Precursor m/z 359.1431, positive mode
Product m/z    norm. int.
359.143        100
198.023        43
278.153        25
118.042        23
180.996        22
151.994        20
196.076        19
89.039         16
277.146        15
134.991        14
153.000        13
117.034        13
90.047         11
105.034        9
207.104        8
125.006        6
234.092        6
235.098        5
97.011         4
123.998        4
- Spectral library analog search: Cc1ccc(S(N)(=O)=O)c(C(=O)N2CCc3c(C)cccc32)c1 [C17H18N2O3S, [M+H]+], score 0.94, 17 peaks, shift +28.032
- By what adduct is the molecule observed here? [M+H]+
- Possible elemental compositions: C13H21F3N2O6 (+1.8 ppm), C19H22N2O3S (+2.0 ppm), C15H21F2N4O2P (-3.3 ppm), C16H26ClF3OS (+3.7 ppm); 91 CHNOPSFCl formulas within 10 ppm
- Best-fit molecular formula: C19H22N2O3S
- Can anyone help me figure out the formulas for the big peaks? 278.153 C19H20NO+, 198.023 C8H8NO3S+, 118.042 C8H6O+
- Top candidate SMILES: Cc1ccc(S(N)(=O)=O)c(C(=O)N2CC(C(C)C)c3ccccc32)c1
- Annotated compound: 4-methyl-2-[3-(propan-2-yl)-2,3-dihydro-1H-indole-1-carbonyl]benzene-1-sulfonamide
- MS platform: Bruker timsTOF Pro 2
- CE: 20/40/60 eV combined
- Collision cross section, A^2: 186.2
